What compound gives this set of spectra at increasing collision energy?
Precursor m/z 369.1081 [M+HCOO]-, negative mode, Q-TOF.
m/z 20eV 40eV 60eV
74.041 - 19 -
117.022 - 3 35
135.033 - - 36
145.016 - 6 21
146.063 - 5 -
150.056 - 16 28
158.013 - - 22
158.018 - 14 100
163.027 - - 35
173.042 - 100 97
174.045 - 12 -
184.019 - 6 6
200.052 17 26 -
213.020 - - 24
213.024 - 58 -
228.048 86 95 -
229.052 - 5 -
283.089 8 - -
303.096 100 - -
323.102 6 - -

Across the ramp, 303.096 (C13H14F3N2O3-) is the base peak at the low end and 158.018 (C7H4F2O2-) at the high end.
Fragments: 303.096 C13H14F3N2O3-, 200.052 C9H8F2NO2-, 173.042 C8H7F2O2-, 158.018 C7H4F2O2-, 150.056 C8H8NO2-, 74.041 C3H5FN-
Formula: C13H16F4N2O3
Smiles: COc1cc(CNC(=O)N(C)CC(F)F)ccc1OC(F)F
